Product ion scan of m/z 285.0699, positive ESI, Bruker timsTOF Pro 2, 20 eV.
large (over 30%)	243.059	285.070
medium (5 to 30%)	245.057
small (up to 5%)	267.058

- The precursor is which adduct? [M+H]+
- Identify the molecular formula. C15H12N2O2S
- What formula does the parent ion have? C15H13N2O2S+
- What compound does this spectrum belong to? N-(6-phenoxy-1,3-benzothiazol-2-yl)acetamide
- Predicted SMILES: CC(=O)Nc1nc2ccc(Oc3ccccc3)cc2s1
